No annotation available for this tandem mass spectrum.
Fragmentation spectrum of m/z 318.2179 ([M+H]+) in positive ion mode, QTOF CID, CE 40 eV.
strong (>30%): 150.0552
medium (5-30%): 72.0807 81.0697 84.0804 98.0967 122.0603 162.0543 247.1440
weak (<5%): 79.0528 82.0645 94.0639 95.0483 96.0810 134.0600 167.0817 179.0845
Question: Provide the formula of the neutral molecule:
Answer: C18H27N3O2
Question: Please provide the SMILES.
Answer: COc1cc(CC(=O)N2CCC(C)(N3CCCC3)CC2)ccn1
